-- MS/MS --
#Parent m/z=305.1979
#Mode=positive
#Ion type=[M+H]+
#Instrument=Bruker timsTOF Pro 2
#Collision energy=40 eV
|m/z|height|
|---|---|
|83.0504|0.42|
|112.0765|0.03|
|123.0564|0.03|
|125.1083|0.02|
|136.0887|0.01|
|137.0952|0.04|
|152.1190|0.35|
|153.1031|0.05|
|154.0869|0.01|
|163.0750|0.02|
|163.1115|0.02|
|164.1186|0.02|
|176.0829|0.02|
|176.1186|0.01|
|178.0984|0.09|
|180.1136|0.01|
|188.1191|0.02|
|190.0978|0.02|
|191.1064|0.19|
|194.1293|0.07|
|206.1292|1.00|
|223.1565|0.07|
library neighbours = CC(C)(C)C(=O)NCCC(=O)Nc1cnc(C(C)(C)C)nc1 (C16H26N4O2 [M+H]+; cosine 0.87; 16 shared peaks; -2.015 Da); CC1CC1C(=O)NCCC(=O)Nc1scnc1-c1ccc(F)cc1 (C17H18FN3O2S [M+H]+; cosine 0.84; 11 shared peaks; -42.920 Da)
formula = C16H24N4O2
fragments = 223.1565 C11H19N4O+, 206.1292 C11H16N3O+, 194.1293 C10H16N3O+, 178.0984 C9H12N3O+, 153.1031 C8H13N2O+, 152.1190 C8H14N3+, 83.0504 C5H7O+
name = N-(2-tert-butylpyrimidin-5-yl)-3-[(2-methylcyclopropyl)formamido]propanamide
smiles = CC1CC1C(=O)NCCC(=O)Nc1cnc(C(C)(C)C)nc1
